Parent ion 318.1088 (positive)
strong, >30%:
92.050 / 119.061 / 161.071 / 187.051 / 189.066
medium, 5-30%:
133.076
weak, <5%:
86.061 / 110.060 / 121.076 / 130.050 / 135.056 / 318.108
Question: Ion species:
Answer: [M+H]+
Question: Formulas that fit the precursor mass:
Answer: C14H21FNO2PS (+0.2 ppm), C15H15N3O5 (+1.1 ppm), C9H16N7O4P (+4.4 ppm), C15H24ClNS2 (-7.4 ppm), C7H18Cl2FN9 (-9.8 ppm); 51 CHNOPSFCl formulas within 10 ppm
Question: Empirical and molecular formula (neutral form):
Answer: C15H15N3O5
Question: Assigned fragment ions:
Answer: 187.051 C10H7N2O2+; 161.071 C9H9N2O+; 119.061 C7H7N2+
Question: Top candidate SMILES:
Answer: Cc1ccn2c(=O)c(C(=O)N3CCOC(C(=O)O)C3)cnc2c1
Question: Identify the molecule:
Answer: 4-{8-methyl-4-oxo-4H-pyrido[1,2-a]pyrimidine-3-carbonyl}morpholine-2-carboxylic acid
Question: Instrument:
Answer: Bruker timsTOF Pro 2
Question: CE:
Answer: 40 eV
Question: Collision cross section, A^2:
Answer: 172.5
